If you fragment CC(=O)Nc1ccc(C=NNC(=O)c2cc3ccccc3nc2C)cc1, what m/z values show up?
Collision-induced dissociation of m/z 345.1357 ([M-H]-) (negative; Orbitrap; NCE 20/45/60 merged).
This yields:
high (over 30%): 345.135 | mid (5 to 30%): 174.055	167.061	161.071	159.056	142.065	117.045	41.998
